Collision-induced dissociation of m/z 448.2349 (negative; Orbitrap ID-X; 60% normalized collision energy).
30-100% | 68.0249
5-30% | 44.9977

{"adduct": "[M+HCOO]-", "formula": "C24H29N5O", "precursor_ion": "C25H30N5O3-", "smiles": "c1ccccc1C(CNC(=O)c1ccccc1Cn1cncn1)N1CCC(C)CC1"}
